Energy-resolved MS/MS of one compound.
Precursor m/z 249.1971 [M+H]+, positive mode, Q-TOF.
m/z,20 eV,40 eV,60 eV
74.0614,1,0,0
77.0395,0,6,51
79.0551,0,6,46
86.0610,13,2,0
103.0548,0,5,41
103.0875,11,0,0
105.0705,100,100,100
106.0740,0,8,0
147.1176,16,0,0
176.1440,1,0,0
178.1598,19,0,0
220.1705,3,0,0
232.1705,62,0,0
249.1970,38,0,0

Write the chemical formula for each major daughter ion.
232.1705 C15H22NO+, 178.1598 C12H20N+, 147.1176 C11H15+, 105.0705 C8H9+, 103.0875 C4H11N2O+, 103.0548 C8H7+, 86.0610 C4H8NO+, 79.0551 C6H7+
Chemical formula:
C15H24N2O
Give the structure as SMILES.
C(=O)(CCN)N(C)C(CC)Cc1ccc(C)cc1
